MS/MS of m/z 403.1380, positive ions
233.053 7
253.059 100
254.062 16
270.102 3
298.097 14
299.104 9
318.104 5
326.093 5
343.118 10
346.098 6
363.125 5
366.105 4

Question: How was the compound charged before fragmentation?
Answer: [M+H]+
Question: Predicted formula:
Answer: C20H17F3N4O2
Question: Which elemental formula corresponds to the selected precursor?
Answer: C20H18F3N4O2+
Question: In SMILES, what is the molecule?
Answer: Cc1ccccc1-n1ncc(C(=O)Nc2ccc(CC(N)=O)cc2)c1C(F)(F)F
Question: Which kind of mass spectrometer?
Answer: Bruker timsTOF Pro 2
Question: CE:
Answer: 40 eV
Question: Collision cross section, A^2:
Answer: 195.6
